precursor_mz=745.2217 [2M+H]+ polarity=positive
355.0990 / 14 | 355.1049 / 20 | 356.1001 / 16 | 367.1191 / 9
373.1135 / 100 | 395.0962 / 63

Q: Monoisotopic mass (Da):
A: 372.1068
Q: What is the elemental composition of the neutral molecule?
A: C15H18F2N4O3S
Q: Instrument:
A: Bruker timsTOF Pro 2
Q: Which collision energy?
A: 40 eV
Q: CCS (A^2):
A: 246.7
